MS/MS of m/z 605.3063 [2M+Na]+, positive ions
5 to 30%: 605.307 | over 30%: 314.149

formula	C15H21N3O3
instrument	Bruker timsTOF Pro 2
collision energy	20 eV
ccs	233.8
